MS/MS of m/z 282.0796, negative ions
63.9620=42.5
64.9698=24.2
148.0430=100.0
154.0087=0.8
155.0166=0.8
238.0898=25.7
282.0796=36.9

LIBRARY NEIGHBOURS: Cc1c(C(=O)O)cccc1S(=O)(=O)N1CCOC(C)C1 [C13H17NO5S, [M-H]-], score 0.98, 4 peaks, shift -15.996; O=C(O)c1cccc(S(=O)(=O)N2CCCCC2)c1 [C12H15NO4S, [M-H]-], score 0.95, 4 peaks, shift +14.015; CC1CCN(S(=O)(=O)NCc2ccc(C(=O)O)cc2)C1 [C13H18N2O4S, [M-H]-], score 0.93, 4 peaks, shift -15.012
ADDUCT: [M-H]-
NEUTRAL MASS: 283.0878
CANDIDATE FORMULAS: C14H10FN5O (-0.2 ppm), C10H15F2NO6 (+0.5 ppm), C14H18FNS2 (+1.4 ppm), C13H17NO4S (-3.4 ppm), C17H9N5 (+3.8 ppm); 13 CHNOPSFCl formulas within 5 ppm
FORMULA: C13H17NO4S
FRAGMENTS: 238.0898 C12H16NO2S-; 148.0430 C5H10NO2S-; 64.9698 HO2S-; 63.9620 O2S-
GROUPS: carboxylic acid, sulfonamide, benzene ring, piperidine
SMILES: Cc1ccc(C(=O)O)cc1S(=O)(=O)N1CCCCC1
INSTRUMENT: Orbitrap ID-X
COLLISION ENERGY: merged NCE 20/30/60
